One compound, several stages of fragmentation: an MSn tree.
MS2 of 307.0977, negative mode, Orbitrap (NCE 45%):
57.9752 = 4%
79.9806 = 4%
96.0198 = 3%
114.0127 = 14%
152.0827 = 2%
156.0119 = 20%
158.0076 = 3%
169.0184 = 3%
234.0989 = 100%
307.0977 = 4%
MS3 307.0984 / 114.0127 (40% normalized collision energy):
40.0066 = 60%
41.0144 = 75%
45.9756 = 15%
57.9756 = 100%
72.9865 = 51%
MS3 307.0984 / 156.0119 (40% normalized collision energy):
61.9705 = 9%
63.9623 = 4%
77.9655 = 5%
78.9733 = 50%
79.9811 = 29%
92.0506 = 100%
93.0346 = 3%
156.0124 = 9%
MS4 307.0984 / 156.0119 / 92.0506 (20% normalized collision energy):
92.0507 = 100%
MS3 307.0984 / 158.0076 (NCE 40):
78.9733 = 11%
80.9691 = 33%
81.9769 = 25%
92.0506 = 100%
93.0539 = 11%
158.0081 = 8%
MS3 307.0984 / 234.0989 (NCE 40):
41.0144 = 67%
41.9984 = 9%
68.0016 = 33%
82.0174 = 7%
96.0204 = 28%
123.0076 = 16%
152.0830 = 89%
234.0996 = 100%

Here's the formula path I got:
C12H15N6O2S-, minus C9H11N3O2 gives C3H4N3S-
1. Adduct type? [M-H]-
2. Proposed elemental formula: C12H16N6O2S
3. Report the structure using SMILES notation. Cc1nnc(NC(=O)Cn2nc3n(c2=O)CCCCC3)s1
